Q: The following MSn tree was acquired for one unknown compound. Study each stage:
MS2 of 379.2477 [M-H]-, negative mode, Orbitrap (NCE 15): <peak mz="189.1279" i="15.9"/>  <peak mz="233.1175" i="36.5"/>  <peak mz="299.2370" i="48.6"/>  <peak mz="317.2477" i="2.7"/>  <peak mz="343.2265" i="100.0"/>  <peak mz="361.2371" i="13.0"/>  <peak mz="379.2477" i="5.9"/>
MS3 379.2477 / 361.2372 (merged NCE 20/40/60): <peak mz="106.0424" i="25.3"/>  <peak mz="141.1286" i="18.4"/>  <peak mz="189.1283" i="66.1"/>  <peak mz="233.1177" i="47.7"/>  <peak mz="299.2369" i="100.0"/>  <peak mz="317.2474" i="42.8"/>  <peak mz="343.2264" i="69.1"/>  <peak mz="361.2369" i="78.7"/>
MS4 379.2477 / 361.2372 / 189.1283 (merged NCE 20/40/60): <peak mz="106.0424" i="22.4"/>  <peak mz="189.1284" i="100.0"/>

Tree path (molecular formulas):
C22H35O5-, minus H2O gives C22H33O4-, minus C9H16O3 gives C13H17O-
Formula: C22H36O5
Class: Lipids and lipid-like molecules > Fatty Acyls > Fatty acids and conjugates
Name: Limaprost
Smiles: CCCCC(C)CC(O)C=CC1C(O)CC(=O)C1CCCCC=CC(=O)O
